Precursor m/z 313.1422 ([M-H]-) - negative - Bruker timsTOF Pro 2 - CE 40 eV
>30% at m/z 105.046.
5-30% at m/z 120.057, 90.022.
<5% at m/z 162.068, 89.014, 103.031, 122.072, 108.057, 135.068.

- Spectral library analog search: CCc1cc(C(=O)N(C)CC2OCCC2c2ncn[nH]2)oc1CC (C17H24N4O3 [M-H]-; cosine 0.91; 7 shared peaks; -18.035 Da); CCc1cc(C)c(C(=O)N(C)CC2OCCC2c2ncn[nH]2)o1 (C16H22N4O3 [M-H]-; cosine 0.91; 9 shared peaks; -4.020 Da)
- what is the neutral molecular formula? C15H18N6O2
- Structure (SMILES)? CN(CC1OCCC1c1ncn[nH]1)C(=O)c1ccc(C#N)n1C
